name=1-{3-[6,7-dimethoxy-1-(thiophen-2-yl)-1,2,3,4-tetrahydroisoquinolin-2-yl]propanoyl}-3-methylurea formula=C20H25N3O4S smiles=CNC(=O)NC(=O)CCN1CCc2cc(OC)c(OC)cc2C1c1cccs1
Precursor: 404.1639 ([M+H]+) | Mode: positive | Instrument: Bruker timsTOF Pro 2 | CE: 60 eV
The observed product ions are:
+++ >30% | 97.0112,176.0815
++ 5-30% | 84.0450,158.0607,160.0762,161.0607,173.0843,175.0734,182.0732,190.0872,213.0378,228.0605
CCS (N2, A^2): 199.3
